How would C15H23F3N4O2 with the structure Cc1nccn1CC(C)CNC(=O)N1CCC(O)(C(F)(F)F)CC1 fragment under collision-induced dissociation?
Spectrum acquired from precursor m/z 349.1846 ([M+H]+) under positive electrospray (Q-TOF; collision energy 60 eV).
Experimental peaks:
74.0246 ... 0.07; 77.0206 ... 0.23 C3H3F2+; 83.0611 ... 0.17 C4H7N2+; 85.0455 ... 0.15; 95.0298 ... 0.12 C3H5F2O+; 103.0362 ... 0.10 C5H5F2+; 105.0518 ... 0.22 C5H7F2+; 115.0360 ... 0.75 C3H6F3O+;
125.0215 ... 0.22 C4H4F3O+; 132.0625 ... 0.34 C6H8F2N+; 135.0421 ... 0.42 C6H6F3+; 152.0686 ... 0.32 C6H9F3N+; 153.0529 ... 0.15 C6H8F3O+; 158.0420 ... 0.07; 178.0482 ... 0.08 C7H7F3NO+; 196.0585 ... 1.00 C7H9F3NO2+
CCS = 181.3
